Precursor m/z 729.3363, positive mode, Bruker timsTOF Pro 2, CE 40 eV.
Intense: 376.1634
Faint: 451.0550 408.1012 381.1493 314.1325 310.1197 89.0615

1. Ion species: [2M+Na]+
2. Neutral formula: C20H23N3O3
3. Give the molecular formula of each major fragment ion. 376.1634 C20H23N3NaO3+
4. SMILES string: O=C(Nc1ccc(CCO)cc1)C1CCN(C(=O)c2ccccn2)CC1
